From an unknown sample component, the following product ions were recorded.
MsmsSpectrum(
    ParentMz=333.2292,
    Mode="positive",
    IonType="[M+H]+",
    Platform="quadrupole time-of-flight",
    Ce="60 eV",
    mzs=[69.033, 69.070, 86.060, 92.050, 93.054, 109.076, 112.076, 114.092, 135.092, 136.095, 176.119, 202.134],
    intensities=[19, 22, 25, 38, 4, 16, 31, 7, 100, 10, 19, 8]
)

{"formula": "C18H28N4O2", "groups": "amide; aniline nitrogen; pyridine", "smiles": "Cc1cccc(NCCNC(=O)CC(C)NC(=O)C2CCCC2)n1"}
